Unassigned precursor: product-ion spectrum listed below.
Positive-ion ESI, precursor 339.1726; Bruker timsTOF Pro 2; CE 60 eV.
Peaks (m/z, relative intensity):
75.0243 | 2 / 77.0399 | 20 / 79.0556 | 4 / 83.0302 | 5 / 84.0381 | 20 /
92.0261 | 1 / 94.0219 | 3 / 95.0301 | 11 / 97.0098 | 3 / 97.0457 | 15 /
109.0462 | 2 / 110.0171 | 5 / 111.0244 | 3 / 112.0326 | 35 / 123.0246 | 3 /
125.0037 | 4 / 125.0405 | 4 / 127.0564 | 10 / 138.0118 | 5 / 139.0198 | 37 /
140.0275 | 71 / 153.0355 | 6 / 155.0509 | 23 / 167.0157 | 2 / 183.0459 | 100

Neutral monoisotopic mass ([M+H]+): 339.1726 - 1.0073 = 338.1653 Da
Filtering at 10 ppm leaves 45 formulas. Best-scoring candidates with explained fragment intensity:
C14H24F2N2O5 0.0 ppm, 97%
C10H23FN8O2S +1.3 ppm, 96%
C17H23FN2O4 +3.4 ppm, 100%
C15H25F3N2OS +4.0 ppm, 98%
C22H23FO2 -8.5 ppm, 99%
C22H23FO2 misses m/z 167.0157; C17H23FN2O4 gets it as C8H4FO3+.
We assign C17H23FN2O4, which fits the MS/MS peaks best (+3.4 ppm; RDBE = 7).
Consistent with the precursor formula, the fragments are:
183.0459 C9H8FO3+, loss of C8H16N2O
155.0509 C8H8FO2+, loss of C9H16N2O2
140.0275 C7H5FO2+, loss of C10H19N2O2
139.0198 C7H4FO2+, loss of C10H20N2O2
112.0326 C6H5FO+, loss of C11H19N2O3
97.0457 C6H6F+, loss of C11H18N2O4
95.0301 C6H4F+, loss of C11H20N2O4
Give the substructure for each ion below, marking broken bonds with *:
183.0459 *C(=O)c1cc(OC)c(OC)cc1F
155.0509 *c1cc(OC)c(OC)cc1F
Annotated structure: 6-(2-fluoro-4,5-dimethoxybenzoyl)-4-methyl-octahydro-2H-pyrido[4,3-b][1,4]oxazine (C17H23FN2O4), COc1cc(F)c(C(=O)N2CCC3OCCN(C)C3C2)cc1OC
